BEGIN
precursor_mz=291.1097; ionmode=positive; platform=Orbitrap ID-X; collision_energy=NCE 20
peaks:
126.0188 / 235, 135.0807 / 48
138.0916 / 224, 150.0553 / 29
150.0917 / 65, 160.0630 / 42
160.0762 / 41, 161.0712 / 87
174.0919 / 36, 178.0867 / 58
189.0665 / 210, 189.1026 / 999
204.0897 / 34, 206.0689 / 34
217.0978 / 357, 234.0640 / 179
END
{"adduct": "[M+H]+", "formula": "C13H14N4O4", "smiles": "n1nc(C(=O)Nc2ccccc2OCC)cn1CC(=O)O"}
